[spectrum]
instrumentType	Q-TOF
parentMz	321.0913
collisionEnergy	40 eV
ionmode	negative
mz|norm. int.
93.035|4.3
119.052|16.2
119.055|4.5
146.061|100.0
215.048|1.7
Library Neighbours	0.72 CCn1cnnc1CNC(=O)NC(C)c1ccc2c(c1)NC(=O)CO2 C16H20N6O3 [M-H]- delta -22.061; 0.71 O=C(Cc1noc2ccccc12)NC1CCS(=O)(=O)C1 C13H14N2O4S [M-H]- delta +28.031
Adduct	[M-H]-
Formula	C15H18N2O4S
Precursor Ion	C15H17N2O4S-
Fragments	146.061 C9H8NO-, 119.052 C8H7O-, 93.035 C6H5O-
Smiles	O=C(NCc1cc2ccccc2o1)NCC1CCS(=O)(=O)C1
Name	1-[(1-benzofuran-2-yl)methyl]-3-[(1,1-dioxo-1lambda6-thiolan-3-yl)methyl]urea
